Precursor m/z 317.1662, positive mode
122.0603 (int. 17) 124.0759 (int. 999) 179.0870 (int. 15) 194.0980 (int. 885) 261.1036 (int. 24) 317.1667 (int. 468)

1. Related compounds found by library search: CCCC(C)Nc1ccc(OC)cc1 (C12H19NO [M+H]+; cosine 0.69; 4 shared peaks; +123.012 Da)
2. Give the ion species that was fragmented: [M+H]+
3. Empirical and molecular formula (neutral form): C18H21FN2O2
4. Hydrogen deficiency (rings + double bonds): 9
5. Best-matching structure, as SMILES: COc1ccc(CNC2CC(C)(C)Oc3cc(F)ccc32)cn1
6. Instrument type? Bruker timsTOF Pro 2
7. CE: 20 eV
8. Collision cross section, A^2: 168.1
